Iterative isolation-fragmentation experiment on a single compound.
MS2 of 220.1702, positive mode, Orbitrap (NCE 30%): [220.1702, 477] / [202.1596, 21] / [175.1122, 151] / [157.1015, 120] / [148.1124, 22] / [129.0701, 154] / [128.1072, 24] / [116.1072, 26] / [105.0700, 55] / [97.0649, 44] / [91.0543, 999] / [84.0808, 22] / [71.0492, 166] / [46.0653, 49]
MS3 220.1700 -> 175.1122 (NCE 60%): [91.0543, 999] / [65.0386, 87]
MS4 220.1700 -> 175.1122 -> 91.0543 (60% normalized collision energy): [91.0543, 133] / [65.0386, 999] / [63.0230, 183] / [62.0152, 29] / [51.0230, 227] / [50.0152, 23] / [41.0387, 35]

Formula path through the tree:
C14H22NO+ -(C2H7N)-> C12H15O+ -(C5H8O)-> C7H7+
Question: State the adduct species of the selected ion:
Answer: [M+H]+
Question: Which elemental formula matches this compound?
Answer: C14H21NO
Question: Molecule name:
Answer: Zylofuramine
Question: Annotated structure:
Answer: CCNC(Cc1ccccc1)C1CCCO1
